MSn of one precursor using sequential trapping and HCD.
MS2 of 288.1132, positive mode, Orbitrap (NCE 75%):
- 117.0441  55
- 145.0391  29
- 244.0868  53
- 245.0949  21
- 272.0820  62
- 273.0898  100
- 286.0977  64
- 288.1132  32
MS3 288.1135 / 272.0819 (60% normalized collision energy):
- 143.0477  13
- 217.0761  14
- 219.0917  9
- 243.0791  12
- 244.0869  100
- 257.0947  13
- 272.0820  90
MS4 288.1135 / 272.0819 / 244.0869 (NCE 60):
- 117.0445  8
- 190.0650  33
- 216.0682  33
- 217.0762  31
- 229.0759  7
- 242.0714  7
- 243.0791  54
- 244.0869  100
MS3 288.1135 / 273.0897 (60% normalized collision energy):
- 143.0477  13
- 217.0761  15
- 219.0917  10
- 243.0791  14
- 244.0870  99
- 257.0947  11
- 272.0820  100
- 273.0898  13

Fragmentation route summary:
C18H14N3O+, minus CH4 gives C17H10N3O+, minus CO gives C16H10N3+
C18H14N3O+, minus CH3 gives C17H11N3O+
Q: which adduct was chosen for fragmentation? [M+H]+. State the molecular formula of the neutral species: C18H13N3O. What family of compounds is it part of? Organoheterocyclic compounds / Indoles and derivatives. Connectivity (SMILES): c12ccccc1[nH]c1c2CCn2c-1cc1ccncc1c2=O. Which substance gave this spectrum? Parvine. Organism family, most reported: Rubiaceae.
